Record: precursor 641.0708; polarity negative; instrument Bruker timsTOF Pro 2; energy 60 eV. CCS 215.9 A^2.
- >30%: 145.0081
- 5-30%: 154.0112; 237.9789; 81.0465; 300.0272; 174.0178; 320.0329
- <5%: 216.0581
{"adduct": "[2M-H]-", "formula": "C11H10F3N3O3S", "fragments": "154.0112 C7H2F2NO-", "rdbe": "7", "smiles": "Cc1[nH]ncc1S(=O)(=O)Nc1cc(C(F)(F)F)ccc1O"}
